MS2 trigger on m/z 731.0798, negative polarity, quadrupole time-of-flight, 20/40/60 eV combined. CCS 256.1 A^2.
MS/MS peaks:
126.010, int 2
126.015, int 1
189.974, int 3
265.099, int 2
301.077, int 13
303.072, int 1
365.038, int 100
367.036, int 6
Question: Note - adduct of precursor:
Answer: [2M-H]-
Question: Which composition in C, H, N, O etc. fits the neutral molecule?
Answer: C16H15ClN2O4S
Question: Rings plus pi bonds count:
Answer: 10
Question: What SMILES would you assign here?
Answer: NS(=O)(=O)c1ccc(C(=O)NC2CCOc3ccccc32)c(Cl)c1
